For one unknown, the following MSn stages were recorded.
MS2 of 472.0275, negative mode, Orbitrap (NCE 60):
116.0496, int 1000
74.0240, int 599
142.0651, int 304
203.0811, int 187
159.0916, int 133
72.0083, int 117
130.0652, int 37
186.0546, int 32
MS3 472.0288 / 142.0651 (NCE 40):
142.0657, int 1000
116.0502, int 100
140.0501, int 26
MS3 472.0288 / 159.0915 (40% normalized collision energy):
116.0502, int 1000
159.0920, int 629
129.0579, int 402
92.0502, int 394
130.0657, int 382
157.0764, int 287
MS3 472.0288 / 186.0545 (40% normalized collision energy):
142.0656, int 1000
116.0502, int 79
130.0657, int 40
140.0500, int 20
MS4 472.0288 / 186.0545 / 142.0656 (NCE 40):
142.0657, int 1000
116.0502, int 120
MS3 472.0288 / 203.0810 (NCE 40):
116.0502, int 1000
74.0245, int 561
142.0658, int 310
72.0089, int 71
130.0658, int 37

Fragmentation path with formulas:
C22H16Cl2N3O3S-, minus C12H5Cl2NO3S gives C10H11N2-
C22H16Cl2N3O3S-, minus C11H5Cl2NOS gives C11H11N2O2-
Give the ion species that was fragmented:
[M-H]-
MolecularFormula:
C22H17Cl2N3O3S
Structural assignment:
O=C(Cc1csc(-c2c(Cl)cccc2Cl)n1)NC(Cc1c[nH]c2ccccc12)C(=O)O
